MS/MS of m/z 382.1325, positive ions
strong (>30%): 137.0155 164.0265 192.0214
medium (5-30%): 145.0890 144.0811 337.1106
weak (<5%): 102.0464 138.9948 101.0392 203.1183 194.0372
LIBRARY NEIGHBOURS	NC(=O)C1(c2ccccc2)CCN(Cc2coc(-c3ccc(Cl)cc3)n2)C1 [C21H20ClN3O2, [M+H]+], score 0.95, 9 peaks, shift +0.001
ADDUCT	[M+H]+
FORMULA	C21H20ClN3O2
FRAGMENTS	337.1106 C20H18ClN2O+, 192.0214 C10H7ClNO+, 164.0265 C9H7ClN+, 145.0890 C10H11N+, 144.0811 C10H10N+, 102.0464 C8H6+
SMILES	NC(=O)C1(c2ccccc2)CCN(Cc2coc(-c3cccc(Cl)c3)n2)C1
NAME	1-{[2-(3-chlorophenyl)-1,3-oxazol-4-yl]methyl}-3-phenylpyrrolidine-3-carboxamide
INSTRUMENT	Bruker timsTOF Pro 2
COLLISION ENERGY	40 eV
CCS	193.3
